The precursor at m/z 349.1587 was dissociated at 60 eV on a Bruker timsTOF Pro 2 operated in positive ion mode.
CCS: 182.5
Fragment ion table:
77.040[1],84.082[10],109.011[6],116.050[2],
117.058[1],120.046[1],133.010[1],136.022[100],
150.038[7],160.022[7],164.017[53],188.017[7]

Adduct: [M+H]+
Formula: C18H24N2O3S
Smiles: CCCOC1CCCN(C(=O)CC2Sc3ccccc3NC2=O)C1
